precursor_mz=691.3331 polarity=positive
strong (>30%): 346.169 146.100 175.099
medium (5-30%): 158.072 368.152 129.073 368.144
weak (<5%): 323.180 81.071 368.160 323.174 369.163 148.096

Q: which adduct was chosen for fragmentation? [2M+H]+. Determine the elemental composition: C17H23N5OS. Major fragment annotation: 346.169 C17H24N5OS+, 175.099 C9H11N4+, 158.072 C9H8N3+, 146.100 C7H16NS+, 129.073 C7H13S+, 81.071 C6H9+. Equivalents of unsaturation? 9. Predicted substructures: urea; thioether; benzene ring. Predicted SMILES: n1(-c2cccc(CNC(=O)NC3CCCCC3SC)c2)cncn1. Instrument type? Bruker timsTOF Pro 2. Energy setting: 20/40/60 eV combined. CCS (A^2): 254.8.
